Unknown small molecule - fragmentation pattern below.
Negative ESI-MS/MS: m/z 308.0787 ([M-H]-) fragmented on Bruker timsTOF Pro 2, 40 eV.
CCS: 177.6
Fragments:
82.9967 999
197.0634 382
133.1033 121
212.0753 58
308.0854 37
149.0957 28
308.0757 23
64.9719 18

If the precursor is [M-H]-, then M = 308.0787 + 1.0073 = 309.0860 Da.
Of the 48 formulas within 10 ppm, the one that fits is C15H19NO2S2 (+0.8 ppm, RDBE 7).
Subformula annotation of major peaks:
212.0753 C10H14NO2S-, loss of C5H4S
197.0634 C10H13O2S-, loss of C5H5NS
133.1033 C10H13-, loss of C5H5NO2S2
82.9967 C4H3S-, loss of C11H15NO2S
Each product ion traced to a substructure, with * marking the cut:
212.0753 *NS(=O)(=O)c1ccc(C(C)(C)C)cc1
197.0634 *S(=O)(=O)c1ccc(C(C)(C)C)cc1
133.1033 *c1ccc(C(C)(C)C)cc1
82.9967 *c1cccs1
Output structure CC(C)(C)c1ccc(S(=O)(=O)NCc2cccs2)cc1, formula C15H19NO2S2.
Caveat: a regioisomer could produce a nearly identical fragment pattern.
